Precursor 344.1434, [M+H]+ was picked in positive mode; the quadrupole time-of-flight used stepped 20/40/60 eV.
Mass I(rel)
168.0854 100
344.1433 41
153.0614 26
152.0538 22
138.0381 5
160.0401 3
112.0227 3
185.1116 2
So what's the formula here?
C18H21N3O2S
Identify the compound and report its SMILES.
CC(NC(=O)Cc1noc2ccccc12)c1nc(C(C)(C)C)cs1
